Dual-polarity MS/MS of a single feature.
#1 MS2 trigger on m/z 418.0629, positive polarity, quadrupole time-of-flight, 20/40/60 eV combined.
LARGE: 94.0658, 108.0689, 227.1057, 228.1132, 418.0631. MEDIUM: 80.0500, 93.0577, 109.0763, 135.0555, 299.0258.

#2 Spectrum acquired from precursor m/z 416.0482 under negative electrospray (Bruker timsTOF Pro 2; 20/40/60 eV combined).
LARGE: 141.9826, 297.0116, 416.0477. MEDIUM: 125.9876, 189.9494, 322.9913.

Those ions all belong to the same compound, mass 417.0556 from 418.0629 as [M+H]+, 417.0555 from 416.0482 as [M-H]-.
{"formula": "C19H16ClN3O4S", "fragments": "from the [M+H]+ precursor, 299.0258 C12H12ClN2O3S+, 228.1132 C13H14N3O+, 109.0763 C6H9N2+, 108.0689 C6H8N2+, 94.0658 C6H8N+", "smiles": "O=C(Nc1ccccc1)Nc1cccc(NS(=O)(=O)c2cccc(Cl)c2O)c1"}
